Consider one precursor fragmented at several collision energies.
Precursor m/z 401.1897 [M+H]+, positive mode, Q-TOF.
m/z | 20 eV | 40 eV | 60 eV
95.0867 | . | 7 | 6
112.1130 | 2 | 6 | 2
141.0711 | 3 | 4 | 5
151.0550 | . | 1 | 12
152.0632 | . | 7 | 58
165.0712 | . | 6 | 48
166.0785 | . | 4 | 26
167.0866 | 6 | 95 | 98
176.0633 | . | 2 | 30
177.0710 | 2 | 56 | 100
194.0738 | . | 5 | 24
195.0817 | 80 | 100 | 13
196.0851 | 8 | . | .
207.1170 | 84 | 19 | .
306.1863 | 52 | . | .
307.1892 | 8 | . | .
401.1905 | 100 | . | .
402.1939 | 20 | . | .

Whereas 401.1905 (C22H29N2O3S+) is the most intense fragment under gentle conditions, 177.0710 (C14H9+) prevails under harsh ones.
1. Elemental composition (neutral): C22H28N2O3S
2. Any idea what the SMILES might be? CS(=O)(=O)NC1CCCCC1CNC(=O)C1CC1c1ccc2ccccc2c1
